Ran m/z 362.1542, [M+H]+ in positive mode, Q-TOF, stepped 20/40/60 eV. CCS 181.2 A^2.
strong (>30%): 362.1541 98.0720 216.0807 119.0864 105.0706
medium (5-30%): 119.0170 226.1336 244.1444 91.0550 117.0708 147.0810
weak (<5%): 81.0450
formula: C18H23N3O3S
smiles: Cc1cccc(CCC(=O)Nc2cc(C)nn2C2CCS(=O)(=O)C2)c1
